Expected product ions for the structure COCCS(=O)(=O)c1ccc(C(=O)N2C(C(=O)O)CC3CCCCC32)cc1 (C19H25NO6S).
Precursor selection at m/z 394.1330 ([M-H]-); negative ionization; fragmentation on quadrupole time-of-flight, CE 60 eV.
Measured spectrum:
                MZ  RelativeIntensity         Annotation
========================================================
          139.9940                100           C6H4O2S-
          123.0127                 29           C3H7O3S-
          199.0417                 14           C12H7O3-
           76.0316                 13              C6H4-
          141.0014                  9           C6H5O2S-
          146.0621                  7            C9H8NO-
          226.1237                  7          C15H16NO-
          102.0347                  6             C7H4N-
CCS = 190.0
